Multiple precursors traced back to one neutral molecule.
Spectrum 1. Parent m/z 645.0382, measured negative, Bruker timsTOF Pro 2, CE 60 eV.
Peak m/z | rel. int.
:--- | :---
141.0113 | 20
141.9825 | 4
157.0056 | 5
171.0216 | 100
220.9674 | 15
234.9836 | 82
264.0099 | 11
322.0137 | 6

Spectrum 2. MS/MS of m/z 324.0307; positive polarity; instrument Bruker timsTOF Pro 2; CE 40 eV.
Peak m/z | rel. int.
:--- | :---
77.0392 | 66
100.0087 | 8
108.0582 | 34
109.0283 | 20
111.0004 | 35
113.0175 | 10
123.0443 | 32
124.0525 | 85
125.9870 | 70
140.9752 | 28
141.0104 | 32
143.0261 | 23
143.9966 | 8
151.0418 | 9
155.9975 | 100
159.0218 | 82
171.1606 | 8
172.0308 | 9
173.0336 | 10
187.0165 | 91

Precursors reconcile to 323.0227 from 645.0382 as [2M-H]-; 323.0234 from 324.0307 as [M+H]+.
Give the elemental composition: C11H14ClNO6S. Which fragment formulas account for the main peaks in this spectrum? from the [2M-H]- precursor, 264.0099 C9H11ClNO4S-, 171.0216 C8H8ClO2-, 157.0056 C7H6ClO2-, 141.0113 C7H6ClO-. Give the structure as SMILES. c1(OC)cc(OC)c(Cl)cc1S(=O)(=O)N(C)CC(=O)O.
